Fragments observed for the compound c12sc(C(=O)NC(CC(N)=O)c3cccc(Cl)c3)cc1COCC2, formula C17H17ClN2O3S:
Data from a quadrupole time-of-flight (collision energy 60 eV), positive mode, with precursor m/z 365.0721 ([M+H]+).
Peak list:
- small peaks (up to 5%): 165.011, 101.039, 140.027, 103.054
- mid-size peaks (5 to 30%): 109.011, 102.047
- big peaks (over 30%): 137.006, 167.017
CCS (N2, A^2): 190.0
